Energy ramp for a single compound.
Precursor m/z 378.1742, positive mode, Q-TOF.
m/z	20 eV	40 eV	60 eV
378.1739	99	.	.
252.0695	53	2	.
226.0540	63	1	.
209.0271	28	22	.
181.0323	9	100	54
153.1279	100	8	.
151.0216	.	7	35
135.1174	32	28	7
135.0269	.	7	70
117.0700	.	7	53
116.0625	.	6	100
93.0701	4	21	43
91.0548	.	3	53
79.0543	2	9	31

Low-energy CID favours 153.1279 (C10H17O+), whereas high-energy CID favours 116.0625 (C9H8+).
Question: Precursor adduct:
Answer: [M+H]+
Question: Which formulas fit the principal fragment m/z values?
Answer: 252.0695 C12H14NO3S+; 226.0540 C10H12NO3S+; 209.0271 C10H9O3S+; 181.0323 C9H9O2S+; 153.1279 C10H17O+; 151.0216 C8H7OS+; 135.1174 C10H15+; 135.0269 C8H7S+
Question: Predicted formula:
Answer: C20H27NO4S
Question: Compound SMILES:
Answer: O=C(NC1CCOC2(CCCCC2)C1)C1CCS(=O)(=O)c2ccccc21
